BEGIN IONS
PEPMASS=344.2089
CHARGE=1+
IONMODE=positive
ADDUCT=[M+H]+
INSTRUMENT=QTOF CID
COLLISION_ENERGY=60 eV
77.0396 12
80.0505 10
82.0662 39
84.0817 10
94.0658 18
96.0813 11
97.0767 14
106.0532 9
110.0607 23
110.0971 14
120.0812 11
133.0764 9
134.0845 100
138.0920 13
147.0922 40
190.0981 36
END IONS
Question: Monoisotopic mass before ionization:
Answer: 343.2008
Question: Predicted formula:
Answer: C18H25N5O2
Question: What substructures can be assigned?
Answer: lactam; urea; pyrimidine
Question: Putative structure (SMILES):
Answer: O=C1CCC(NC(=O)NCCc2cnc(C3CC3)nc2)C2(CCC2)N1
